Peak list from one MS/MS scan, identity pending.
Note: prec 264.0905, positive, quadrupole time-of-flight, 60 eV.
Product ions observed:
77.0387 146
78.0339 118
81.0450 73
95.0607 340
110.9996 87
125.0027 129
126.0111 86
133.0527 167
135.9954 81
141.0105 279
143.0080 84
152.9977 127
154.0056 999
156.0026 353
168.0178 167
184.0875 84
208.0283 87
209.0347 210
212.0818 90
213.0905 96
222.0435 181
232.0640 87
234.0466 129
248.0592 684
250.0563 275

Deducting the [M+H]+ adduct from the precursor gives 264.0905 - 1.0073 = 263.0832 Da.
Even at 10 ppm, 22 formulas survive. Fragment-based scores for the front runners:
C8H11F2N5O3 +0.9 ppm, 79%
C9H15FN3O3P -1.1 ppm, 69%
C13H14ClN3O +2.6 ppm, 76%
C12H14N3O2P +3.3 ppm, 74%
C11H10FN5O2 +5.2 ppm, 76%
Tie-break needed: C13H14ClN3O = C8H11F2N5O3 on fragment coverage. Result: C13H14ClN3O (+2.6 ppm, RDBE 8).
Peak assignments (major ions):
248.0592 C12H11ClN3O+, loss of CH4
222.0435 C10H9ClN3O+, loss of C3H6
209.0347 C9H8ClN3O+, loss of C4H7
141.0105 C7H6ClO+, loss of C6H9N3
77.0387 C6H5+, loss of C7H10ClN3O; phenyl
Substructure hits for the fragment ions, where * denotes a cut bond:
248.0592 *Oc1cc(Cl)ccc1-c1nnc2n1CCCC2
209.0347 *c1nnc(-c2ccc(Cl)cc2OC)n1*
141.0105 *c1ccc(Cl)cc1OC
What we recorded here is 3-(4-chloro-2-methoxyphenyl)-5H,6H,7H,8H-[1,2,4]triazolo[4,3-a]pyridine, with formula C13H14ClN3O and SMILES COc1cc(Cl)ccc1-c1nnc2n1CCCC2.
